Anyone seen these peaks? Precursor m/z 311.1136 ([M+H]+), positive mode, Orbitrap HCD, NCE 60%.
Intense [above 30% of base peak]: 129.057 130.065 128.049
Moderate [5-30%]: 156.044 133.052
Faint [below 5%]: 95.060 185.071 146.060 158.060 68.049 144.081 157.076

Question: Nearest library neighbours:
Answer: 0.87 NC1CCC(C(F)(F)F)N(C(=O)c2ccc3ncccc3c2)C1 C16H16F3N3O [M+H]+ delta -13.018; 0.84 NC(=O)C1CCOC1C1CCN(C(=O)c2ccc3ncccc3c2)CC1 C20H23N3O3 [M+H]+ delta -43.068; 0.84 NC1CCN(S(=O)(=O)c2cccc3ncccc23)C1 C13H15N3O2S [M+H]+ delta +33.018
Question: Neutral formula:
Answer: C16H14N4O3
Question: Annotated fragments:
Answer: 156.044 C10H6NO+, 130.065 C9H8N+, 129.057 C9H7N+, 128.049 C9H6N+, 95.060 C5H7N2+
Question: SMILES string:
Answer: O=C1NC(=O)N2CCN(C(=O)c3ccnc4ccccc34)CC12
